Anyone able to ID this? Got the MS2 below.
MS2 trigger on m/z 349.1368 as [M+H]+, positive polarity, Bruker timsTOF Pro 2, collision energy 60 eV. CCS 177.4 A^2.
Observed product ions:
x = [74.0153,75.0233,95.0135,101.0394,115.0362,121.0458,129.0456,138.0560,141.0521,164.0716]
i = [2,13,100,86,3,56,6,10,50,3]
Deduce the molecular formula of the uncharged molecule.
C18H18F2N2O3
Compound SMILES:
CC(C(=O)N1CCN(C(=O)c2ccco2)CC1)c1c(F)cccc1F
